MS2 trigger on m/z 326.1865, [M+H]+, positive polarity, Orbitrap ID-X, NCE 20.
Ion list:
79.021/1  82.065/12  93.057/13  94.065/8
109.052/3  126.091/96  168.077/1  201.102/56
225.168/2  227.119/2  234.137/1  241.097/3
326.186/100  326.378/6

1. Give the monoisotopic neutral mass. 325.1790
2. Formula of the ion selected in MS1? C19H24N3O2+
3. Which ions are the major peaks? 201.102 C12H13N2O+; 126.091 C7H12NO+; 94.065 C6H8N+; 93.057 C6H7N+; 82.065 C5H8N+
4. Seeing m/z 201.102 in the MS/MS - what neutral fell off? C7H11NO
5. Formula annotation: C19H23N3O2
6. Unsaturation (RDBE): 10
7. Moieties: amide, secondary amine, benzene ring, pyridine, pyrrolidine
8. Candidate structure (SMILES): O=C(CCC1CCNC1)Nc1ccc(OCc2ccncc2)cc1
